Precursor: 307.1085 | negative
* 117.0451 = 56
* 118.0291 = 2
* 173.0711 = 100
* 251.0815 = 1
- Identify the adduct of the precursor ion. [M-H]-
- Top-ranked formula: C18H16N2O3
- Can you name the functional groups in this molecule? amide, benzene ring
- Output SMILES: c1cc(NC(=O)CC)ccc1-c1nc2c(C)cccc2c(=O)o1
- Instrument: Orbitrap ID-X
- Collision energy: 60% (normalized)
